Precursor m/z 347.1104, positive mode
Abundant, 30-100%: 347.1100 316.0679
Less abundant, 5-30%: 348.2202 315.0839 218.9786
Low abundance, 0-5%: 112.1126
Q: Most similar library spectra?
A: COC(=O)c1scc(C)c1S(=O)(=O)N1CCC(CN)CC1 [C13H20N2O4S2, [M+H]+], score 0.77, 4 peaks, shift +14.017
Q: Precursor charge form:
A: [M+H]+
Q: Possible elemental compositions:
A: C14H22N2O4S2 (+3.0 ppm), C14H22F4OS2 (-4.9 ppm), C9H14F4N6O4 (+5.4 ppm), C17H16ClFN4O (+10.0 ppm); 93 CHNOPSFCl formulas within 10 ppm
Q: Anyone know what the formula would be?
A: C14H22N2O4S2
Q: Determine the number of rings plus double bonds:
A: 5
Q: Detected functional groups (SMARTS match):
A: ester; methoxy; secondary amine; sulfonamide; piperidine; thiophene
Q: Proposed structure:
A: CNCC1CCN(S(=O)(=O)c2c(C)csc2C(=O)OC)CC1
Q: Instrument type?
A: Bruker timsTOF Pro 2
Q: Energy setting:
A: 20 eV
Q: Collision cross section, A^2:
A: 171.4
